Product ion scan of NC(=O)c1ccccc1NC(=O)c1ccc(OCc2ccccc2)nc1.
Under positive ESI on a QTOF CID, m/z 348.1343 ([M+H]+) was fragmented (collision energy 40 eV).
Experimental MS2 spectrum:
m/z 91.054 intensité 1.000 C7H7+
m/z 146.024 intensité 0.044 C8H4NO2+
m/z 186.092 intensité 0.068 C12H12NO+
m/z 210.092 intensité 0.058
m/z 253.062 intensité 0.020 C14H9N2O3+
